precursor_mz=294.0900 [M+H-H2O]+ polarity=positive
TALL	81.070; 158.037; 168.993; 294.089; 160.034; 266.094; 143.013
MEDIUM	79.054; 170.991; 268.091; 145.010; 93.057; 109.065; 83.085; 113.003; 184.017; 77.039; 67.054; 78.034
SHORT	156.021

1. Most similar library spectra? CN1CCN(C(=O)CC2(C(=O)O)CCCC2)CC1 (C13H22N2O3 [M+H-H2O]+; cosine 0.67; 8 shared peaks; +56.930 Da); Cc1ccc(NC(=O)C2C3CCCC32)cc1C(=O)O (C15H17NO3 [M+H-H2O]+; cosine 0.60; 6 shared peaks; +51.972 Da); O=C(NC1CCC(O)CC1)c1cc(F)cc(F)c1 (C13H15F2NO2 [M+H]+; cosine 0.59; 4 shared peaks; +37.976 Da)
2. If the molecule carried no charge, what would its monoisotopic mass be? 311.0924
3. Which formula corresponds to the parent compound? C15H18ClNO4
4. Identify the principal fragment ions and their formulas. 266.094 C14H17ClNO2+, 158.037 C7H9ClNO+, 143.013 C9H3O2+, 81.070 C6H9+, 79.054 C6H7+
5. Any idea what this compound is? 1-{[(5-chloro-2-methoxyphenyl)carbamoyl]methyl}cyclopentane-1-carboxylic acid
6. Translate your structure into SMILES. COc1ccc(Cl)cc1NC(=O)CC1(C(=O)O)CCCC1
7. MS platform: Bruker timsTOF Pro 2
8. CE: stepped 20/40/60 eV
9. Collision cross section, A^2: 169.6
